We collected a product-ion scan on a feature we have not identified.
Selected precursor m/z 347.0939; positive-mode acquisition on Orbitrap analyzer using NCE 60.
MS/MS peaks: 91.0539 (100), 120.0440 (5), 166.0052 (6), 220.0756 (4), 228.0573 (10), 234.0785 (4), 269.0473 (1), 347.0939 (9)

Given [M+H]+, one obtains M = 347.0939 - 1.0073 = 346.0866 Da.
Formula: C21H15ClN2O, -1.9 ppm, RDBE 15 (one of 54 candidates at 5 ppm).
Taking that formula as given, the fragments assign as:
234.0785 C15H10N2O+, loss of C6H6Cl
220.0756 C15H10NO+, loss of C6H6ClN
91.0539 C7H7+, loss of C14H9ClN2O; benzyl/tropylium
Answer: C21H15ClN2O, O=c1c2ccccc2nc(Cc2ccccc2)n1-c1ccccc1Cl
